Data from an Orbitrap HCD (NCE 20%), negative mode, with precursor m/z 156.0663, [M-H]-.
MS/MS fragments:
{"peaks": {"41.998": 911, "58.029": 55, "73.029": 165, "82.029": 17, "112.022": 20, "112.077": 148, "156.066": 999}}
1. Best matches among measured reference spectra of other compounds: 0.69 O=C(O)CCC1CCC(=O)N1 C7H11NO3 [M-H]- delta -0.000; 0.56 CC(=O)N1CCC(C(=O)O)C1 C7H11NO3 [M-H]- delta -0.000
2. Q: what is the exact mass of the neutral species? 157.0739
3. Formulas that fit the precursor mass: C7H11NO3 (-2.0 ppm)
4. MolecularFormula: C7H11NO3
5. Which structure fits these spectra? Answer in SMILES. CC(C(=O)O)C1CCC(=O)N1
